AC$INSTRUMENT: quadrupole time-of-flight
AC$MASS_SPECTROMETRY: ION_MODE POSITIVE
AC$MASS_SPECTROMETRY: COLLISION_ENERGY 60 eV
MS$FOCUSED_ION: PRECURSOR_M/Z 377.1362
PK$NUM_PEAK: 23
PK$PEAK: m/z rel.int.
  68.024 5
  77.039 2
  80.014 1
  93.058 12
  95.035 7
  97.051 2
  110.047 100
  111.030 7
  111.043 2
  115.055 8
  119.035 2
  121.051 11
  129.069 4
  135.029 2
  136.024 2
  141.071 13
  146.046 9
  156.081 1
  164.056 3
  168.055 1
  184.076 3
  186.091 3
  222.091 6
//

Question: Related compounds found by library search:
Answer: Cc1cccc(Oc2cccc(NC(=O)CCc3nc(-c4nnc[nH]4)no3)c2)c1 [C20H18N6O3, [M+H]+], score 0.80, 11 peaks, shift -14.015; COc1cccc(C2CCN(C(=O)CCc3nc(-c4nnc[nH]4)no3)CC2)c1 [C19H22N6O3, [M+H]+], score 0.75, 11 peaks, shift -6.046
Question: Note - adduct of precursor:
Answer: [M+H]+
Question: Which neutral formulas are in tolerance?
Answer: C15H27ClF2O4S (+0.7 ppm), C19H16N6O3 (+1.4 ppm), C10H25ClN6O5S (-1.7 ppm), C15H28Cl2F2N2S (-7.7 ppm), C13H29ClN2O4S2 (+8.5 ppm); 126 CHNOPSFCl formulas within 10 ppm
Question: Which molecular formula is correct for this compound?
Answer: C19H16N6O3
Question: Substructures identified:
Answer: amide, benzene ring
Question: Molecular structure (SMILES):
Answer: O=C(CCc1nc(-c2nnc[nH]2)no1)Nc1ccc(Oc2ccccc2)cc1
Question: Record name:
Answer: N-(4-phenoxyphenyl)-3-[3-(4H-1,2,4-triazol-3-yl)-1,2,4-oxadiazol-5-yl]propanamide
